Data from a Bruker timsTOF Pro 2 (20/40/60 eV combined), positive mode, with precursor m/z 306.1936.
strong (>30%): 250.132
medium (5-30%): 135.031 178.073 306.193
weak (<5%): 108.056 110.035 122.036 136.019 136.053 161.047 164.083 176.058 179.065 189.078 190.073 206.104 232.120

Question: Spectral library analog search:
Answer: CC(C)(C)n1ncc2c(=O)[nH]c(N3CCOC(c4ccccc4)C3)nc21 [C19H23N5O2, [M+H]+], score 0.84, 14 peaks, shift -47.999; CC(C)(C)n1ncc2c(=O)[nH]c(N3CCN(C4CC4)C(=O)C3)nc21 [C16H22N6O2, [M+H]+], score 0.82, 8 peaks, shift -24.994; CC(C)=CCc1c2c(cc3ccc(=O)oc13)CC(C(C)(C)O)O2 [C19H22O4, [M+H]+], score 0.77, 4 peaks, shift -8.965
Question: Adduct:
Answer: [M+H]+
Question: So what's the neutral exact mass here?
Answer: 305.1852
Question: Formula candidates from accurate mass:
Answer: C12H24FN5O3 (0.0 ppm), C15H23N5O2 (+3.8 ppm), C15H31NOS2 (+5.3 ppm), C10H21F2N9 (-8.1 ppm); 12 CHNOPSFCl formulas within 10 ppm
Question: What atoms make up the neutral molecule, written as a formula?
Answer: C15H23N5O2
Question: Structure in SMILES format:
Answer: CC1(C)CN(c2nc3c(cnn3C(C)(C)C)c(=O)[nH]2)CCO1
